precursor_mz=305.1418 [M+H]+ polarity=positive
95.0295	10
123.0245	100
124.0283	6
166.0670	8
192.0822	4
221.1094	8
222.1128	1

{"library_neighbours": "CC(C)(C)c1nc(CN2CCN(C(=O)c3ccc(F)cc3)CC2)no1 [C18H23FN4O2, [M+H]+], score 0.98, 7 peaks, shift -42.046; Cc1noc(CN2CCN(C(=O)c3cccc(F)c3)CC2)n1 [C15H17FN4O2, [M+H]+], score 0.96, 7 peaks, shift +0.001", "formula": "C15H17FN4O2", "rdbe": "9", "smiles": "Cc1noc(CN2CCN(C(=O)c3ccc(F)cc3)CC2)n1", "instrument": "Bruker timsTOF Pro 2", "collision_energy": "40 eV", "ccs": "175.4"}
